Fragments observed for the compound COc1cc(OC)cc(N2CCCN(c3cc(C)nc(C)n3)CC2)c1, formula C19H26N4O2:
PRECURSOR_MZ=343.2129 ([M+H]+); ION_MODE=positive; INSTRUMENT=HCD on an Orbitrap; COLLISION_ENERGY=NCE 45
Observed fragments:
109.0756 259 C6H9N2+
123.0914 44
124.0866 28 C6H10N3+
136.0865 392 C7H10N3+
137.0943 56 C7H11N3+
150.1021 503 C8H12N3+
152.1179 64 C8H14N3+
162.1019 39 C9H12N3+
164.0701 31 C9H10NO2+
164.1179 999 C9H14N3+
166.0859 189 C9H12NO2+
190.1336 52 C11H16N3+
192.1016 129 C11H14NO2+
194.1172 375 C11H16NO2+
204.1020 28 C12H14NO2+
205.1098 39 C12H15NO2+
220.1332 27 C13H18NO2+
235.1438 38 C13H19N2O2+
315.1808 29 C17H23N4O2+
343.2126 177 C19H27N4O2+
